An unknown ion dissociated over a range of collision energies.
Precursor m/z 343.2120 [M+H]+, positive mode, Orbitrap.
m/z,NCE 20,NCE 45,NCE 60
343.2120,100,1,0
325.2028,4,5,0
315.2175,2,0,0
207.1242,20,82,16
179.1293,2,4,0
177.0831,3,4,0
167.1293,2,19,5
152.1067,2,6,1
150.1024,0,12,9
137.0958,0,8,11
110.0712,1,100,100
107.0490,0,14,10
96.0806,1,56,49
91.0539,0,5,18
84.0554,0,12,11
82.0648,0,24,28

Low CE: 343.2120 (C19H27N4O2+) most intense. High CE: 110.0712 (C5H8N3+) most intense.
Q: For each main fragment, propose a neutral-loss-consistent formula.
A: 207.1242 C10H15N4O+; 167.1293 C8H15N4+; 150.1024 C8H12N3+; 137.0958 C9H13O+; 110.0712 C5H8N3+; 107.0490 C7H7O+; 96.0806 C6H10N+; 91.0539 C7H7+
Q: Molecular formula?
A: C19H26N4O2
Q: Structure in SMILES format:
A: CC(C)c1cccc(OCC(=O)N2CCC(c3nncn3C)CC2)c1
